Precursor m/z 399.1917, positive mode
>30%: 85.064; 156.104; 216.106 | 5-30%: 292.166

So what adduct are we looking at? [M+H]+. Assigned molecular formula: C22H26N2O5. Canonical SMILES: COc1ccccc1Oc1ccc(NC(=O)C(C)NC(=O)C2CCOCC2)cc1. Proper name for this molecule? N-[4-(2-methoxyphenoxy)phenyl]-2-[(oxan-4-yl)formamido]propanamide. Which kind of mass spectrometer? Bruker timsTOF Pro 2. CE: 40 eV. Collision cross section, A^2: 289.4.
